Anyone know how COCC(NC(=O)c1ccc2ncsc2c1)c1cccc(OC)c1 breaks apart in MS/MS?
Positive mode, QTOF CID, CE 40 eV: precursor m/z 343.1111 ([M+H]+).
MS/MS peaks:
79.0544 <8> (C6H7+)
103.0547 <8> (C8H7+)
105.0702 <47> (C8H9+)
118.0417 <10> (C8H6O+)
121.0653 <11> (C8H9O+)
122.0723 <6> (C8H10O+)
133.0654 <29> (C9H9O+)
134.0064 <22> (C7H4NS+)
135.0809 <30> (C9H11O+)
136.0218 <19> (C7H6NS+)
136.0793 <7>
150.0680 <15> (C9H10O2+)
162.0016 <100> (C8H4NOS+)
165.0916 <20> (C10H13O2+)
179.0280 <20> (C8H7N2OS+)
CCS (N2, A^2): 184.4
